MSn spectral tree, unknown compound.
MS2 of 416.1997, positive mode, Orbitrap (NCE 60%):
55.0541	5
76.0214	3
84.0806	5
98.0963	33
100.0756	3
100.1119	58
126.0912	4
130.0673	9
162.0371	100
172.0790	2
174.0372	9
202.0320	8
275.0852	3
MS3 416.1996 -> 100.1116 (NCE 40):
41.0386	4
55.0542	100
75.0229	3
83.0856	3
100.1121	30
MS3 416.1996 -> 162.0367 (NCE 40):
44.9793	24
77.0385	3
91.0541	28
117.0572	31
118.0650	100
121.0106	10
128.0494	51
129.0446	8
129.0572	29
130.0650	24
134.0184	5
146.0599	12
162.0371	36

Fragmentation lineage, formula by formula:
C22H30N3O3S+ -(C16H16N2O3S)-> C6H14N+
C22H30N3O3S+ -(C13H22N2O3)-> C9H8NS+
Adduct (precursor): [M+H]+. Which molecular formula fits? C22H29N3O3S. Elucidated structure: O=C(CSc1cn(CC(=O)N2CCOCC2)c2ccccc12)N1CCCCCC1.
